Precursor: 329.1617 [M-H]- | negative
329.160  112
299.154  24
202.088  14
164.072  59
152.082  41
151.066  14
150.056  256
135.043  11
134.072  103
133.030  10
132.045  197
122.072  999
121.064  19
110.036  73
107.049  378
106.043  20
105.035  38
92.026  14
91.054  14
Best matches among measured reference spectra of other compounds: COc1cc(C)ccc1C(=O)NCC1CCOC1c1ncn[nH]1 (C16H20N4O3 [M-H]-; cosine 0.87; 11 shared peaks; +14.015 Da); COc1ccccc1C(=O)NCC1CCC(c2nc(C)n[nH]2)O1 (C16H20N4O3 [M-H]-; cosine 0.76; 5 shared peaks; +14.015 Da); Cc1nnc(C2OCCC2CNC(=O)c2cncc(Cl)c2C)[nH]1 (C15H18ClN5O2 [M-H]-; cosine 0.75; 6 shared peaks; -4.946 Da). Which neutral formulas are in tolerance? C17H22N4O3 (-0.6 ppm), C13H26F3N2O2P (+1.7 ppm), C15H29F3S2 (+8.2 ppm); 39 CHNOPSFCl formulas within 10 ppm. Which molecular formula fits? C17H22N4O3. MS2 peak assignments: 150.056 C8H8NO2-, 134.072 C7H8N3-, 132.045 C8H6NO-, 122.072 C6H8N3-, 107.049 C7H7O-. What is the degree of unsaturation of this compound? 9. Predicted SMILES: c1cc(C)cc(OC)c1C(=O)NCC1CCOC1c1nnc(C)[nH]1. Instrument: Bruker timsTOF Pro 2. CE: 40 eV. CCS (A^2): 192.9.
